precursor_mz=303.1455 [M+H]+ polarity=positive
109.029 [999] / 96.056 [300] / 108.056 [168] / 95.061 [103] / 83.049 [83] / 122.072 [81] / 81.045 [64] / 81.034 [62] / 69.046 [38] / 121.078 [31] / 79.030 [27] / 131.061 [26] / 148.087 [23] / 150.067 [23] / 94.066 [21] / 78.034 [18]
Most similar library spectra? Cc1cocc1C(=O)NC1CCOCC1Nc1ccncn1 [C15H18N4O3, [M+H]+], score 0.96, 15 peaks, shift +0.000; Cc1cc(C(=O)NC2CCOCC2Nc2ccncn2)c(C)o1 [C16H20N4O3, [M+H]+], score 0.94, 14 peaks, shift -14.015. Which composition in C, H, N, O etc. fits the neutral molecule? C15H18N4O3. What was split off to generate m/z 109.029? C9H14N4O. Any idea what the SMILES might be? Cc1ccoc1C(=O)NC1CCOCC1Nc1ccncn1. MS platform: Bruker timsTOF Pro 2. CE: 60 eV. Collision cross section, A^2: 175.3.
